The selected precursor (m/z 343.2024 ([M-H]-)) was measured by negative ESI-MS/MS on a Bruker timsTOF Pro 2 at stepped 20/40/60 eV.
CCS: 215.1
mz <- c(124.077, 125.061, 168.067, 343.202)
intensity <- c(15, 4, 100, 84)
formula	C20H28N2O3
precursor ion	C20H27N2O3-
smiles	O=C(NC1CCC(C(=O)O)CC1)N1CCC(c2ccc(CC)cc2)C1
name	4-{[3-(4-ethylphenyl)pyrrolidine-1-carbonyl]amino}cyclohexane-1-carboxylic acid
